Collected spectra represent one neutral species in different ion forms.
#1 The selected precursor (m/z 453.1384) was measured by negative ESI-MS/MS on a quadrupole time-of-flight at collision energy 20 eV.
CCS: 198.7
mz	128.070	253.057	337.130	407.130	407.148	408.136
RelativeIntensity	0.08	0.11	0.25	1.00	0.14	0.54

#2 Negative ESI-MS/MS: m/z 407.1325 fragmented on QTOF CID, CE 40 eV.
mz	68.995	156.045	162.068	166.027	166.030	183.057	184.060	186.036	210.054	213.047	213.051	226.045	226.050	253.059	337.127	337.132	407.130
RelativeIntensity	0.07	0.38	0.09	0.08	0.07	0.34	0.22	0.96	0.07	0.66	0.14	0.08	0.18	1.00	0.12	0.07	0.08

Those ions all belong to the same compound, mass 408.1402 from 453.1384 as [M+HCOO]-; 408.1398 from 407.1325 as [M-H]-.
Q: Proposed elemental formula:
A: C19H19F3N4O3
Q: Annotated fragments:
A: from the [M-H]- precursor, 337.132 C18H17N4O3-; 253.059 C12H8F3N2O-; 213.047 C12H6FN2O-; 183.057 C11H7N2O-; 166.030 C11H4NO-
Q: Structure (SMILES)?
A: Cc1cc(=O)c(C(=O)NC2CCCC2C(N)=O)nn1-c1ccccc1C(F)(F)F
